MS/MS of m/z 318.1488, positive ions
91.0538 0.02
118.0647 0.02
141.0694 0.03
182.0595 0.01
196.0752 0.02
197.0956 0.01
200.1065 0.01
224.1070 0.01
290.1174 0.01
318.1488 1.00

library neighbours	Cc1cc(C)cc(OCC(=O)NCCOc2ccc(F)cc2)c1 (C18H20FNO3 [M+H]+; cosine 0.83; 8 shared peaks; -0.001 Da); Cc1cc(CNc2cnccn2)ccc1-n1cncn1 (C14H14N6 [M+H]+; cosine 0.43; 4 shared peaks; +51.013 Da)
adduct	[M+H]+
neutral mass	317.1416
candidate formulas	C21H19NO2 (-0.2 ppm), C11H17F2N7O2 (+1.1 ppm), C11H25F2N3OS2 (+2.6 ppm); 21 CHNOPSFCl formulas within 5 ppm
formula	C21H19NO2
groups	benzene ring; pyridine
smiles	O=c1c(-c2ccccc2)c(O)c2c(n1-c1ccccc1)CCCC2
instrument	Orbitrap ID-X
collision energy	merged NCE 20/60/75
